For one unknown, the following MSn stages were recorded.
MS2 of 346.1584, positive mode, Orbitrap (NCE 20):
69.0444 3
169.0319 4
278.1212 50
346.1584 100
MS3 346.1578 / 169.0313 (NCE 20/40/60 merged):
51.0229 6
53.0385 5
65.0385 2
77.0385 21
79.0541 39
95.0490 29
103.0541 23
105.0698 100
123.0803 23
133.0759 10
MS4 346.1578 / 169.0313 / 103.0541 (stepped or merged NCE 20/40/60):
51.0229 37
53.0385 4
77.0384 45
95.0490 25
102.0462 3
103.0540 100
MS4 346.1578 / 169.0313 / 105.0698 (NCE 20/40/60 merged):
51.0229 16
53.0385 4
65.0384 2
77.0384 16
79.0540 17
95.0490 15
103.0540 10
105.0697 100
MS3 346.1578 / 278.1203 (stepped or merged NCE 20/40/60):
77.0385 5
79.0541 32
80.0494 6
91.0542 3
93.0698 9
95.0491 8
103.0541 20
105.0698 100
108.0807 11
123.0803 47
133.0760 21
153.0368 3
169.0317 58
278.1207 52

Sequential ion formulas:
C18H24N3O2S+, minus C10H15N3 gives C8H9O2S+, minus H2O2S gives C8H7+
C18H24N3O2S+, minus C10H15N3 gives C8H9O2S+, minus O2S gives C8H9+
C18H24N3O2S+, minus C3H4N2 gives C15H20NO2S+
{"adduct": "[M+H]+", "formula": "C18H23N3O2S", "smiles": "C12CCC(CC(n3ccnc3)C1)N2S(=O)(=O)c1ccc(C)cc1C"}
